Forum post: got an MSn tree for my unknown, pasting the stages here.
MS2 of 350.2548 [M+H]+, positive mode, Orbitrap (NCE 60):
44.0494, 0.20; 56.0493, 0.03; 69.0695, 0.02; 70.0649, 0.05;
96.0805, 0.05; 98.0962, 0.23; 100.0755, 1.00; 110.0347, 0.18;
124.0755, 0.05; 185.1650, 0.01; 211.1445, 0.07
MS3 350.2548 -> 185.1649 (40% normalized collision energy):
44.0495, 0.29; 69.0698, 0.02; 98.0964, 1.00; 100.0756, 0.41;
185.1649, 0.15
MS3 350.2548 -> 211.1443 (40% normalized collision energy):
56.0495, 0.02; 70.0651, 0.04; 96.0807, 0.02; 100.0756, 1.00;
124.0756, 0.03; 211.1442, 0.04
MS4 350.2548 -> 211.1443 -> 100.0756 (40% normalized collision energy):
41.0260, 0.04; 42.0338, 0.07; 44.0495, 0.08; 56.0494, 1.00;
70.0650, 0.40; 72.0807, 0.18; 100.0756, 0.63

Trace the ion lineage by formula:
C18H32N5O2+ -(C8H11N3O)-> C10H21N2O+
C18H32N5O2+ -(C7H13N3)-> C11H19N2O2+ -(C6H9NO)-> C5H10NO+
- State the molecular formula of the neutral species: C18H31N5O2
- Which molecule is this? (3S)-N-(1-tert-butyl-1H-pyrazol-4-yl)-3-[(morpholin-4-yl)methyl]piperidine-1-carboxamide
- SMILES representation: CC(C)(C)n1cc(NC(=O)N2CCCC(CN3CCOCC3)C2)cn1
